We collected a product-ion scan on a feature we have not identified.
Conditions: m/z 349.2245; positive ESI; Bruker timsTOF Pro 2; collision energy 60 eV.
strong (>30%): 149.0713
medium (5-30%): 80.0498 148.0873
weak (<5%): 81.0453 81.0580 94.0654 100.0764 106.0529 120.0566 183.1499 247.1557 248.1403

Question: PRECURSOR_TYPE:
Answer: [M+H]+
Question: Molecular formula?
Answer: C18H28N4O3
Question: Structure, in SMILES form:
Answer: CCCCC(=O)NCC1COCCN1C(=O)c1cc(C2CC2)n(C)n1
